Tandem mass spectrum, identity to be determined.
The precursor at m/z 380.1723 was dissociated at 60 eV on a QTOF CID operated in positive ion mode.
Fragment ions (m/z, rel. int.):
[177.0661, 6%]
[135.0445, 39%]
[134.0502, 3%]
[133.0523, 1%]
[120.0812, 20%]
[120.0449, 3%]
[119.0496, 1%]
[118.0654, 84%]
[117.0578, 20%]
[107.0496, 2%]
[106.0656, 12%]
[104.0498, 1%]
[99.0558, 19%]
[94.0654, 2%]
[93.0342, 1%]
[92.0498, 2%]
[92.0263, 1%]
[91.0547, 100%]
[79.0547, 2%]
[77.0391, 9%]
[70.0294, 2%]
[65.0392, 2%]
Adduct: [M+H]+
Formula: C20H21N5O3
Smiles: COc1ccccc1-c1nnc(CNc2ccccc2CN2CCNC2=O)o1
